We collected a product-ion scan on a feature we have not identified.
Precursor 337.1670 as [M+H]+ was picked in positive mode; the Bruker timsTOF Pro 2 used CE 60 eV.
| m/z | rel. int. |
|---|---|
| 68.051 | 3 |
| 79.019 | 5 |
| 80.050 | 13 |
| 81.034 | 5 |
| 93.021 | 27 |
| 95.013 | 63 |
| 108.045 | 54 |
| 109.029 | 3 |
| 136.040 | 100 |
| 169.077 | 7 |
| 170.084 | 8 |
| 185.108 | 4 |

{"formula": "C19H20N4O2", "name": "2-[1-(6-methoxypyridine-3-carbonyl)piperidin-3-yl]-1H-1,3-benzodiazole", "smiles": "COc1ccc(C(=O)N2CCCC(c3nc4ccccc4[nH]3)C2)cn1"}
